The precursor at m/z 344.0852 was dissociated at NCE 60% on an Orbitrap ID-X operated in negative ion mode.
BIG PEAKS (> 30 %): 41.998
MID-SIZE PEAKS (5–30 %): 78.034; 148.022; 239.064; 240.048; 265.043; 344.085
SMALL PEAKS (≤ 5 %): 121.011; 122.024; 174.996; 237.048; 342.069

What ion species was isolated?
[M-H]-
Top-ranked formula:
C20H15N3OS
Best-matching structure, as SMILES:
O=C(Nc1ccc(-c2nc3ccc(C)cc3s2)cc1)c1cccnc1
